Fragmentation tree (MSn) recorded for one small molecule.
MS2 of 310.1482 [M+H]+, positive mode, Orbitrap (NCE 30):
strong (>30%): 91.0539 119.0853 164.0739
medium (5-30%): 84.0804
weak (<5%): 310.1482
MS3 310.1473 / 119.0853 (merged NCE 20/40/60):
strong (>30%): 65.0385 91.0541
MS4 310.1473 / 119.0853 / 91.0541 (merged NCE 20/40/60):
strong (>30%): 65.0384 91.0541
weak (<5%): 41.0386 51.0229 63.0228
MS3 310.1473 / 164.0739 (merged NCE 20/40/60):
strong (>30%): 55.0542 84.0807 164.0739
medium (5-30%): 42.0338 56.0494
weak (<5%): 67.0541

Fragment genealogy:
C16H24NO3S+, minus C7H13NO3S gives C9H11+, minus C2H4 gives C7H7+
C16H24NO3S+, minus C10H10O gives C6H14NO2S+
- Neutral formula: C16H23NO3S
- Give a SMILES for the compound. C(C)C(C(=O)N1CCC(S(C)(=O)=O)CC1)c1ccccc1
